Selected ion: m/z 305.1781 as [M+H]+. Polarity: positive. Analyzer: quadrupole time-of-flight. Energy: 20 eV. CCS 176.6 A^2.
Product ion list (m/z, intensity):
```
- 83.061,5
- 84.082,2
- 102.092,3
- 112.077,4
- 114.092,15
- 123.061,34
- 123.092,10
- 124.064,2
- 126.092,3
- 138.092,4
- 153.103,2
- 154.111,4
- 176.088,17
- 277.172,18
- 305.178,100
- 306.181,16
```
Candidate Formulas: C18H25ClN2 (+0.6 ppm), C8H23ClF2N8 (+2.0 ppm), C16H21FN4O (+2.9 ppm), C9H18F2N10 (+8.0 ppm), C13H25FN4OS (-8.2 ppm); 17 CHNOPSFCl formulas within 10 ppm
Formula: C16H21FN4O
Smiles: Cc1cc(F)ccc1Cn1cc(CN2CCCC2CO)nn1
